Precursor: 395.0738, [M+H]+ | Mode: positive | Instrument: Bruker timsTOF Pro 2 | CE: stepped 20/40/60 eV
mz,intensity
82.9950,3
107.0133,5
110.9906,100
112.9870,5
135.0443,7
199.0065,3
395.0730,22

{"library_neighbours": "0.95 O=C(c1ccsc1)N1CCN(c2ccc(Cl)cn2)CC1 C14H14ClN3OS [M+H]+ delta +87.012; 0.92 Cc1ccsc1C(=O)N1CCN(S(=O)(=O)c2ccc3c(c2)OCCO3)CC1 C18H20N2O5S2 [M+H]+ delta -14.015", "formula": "C17H18N2O5S2", "smiles": "O=C(c1cccs1)N1CCN(S(=O)(=O)c2ccc3c(c2)OCCO3)CC1", "name": "1-(2,3-dihydro-1,4-benzodioxine-6-sulfonyl)-4-(thiophene-2-carbonyl)piperazine"}
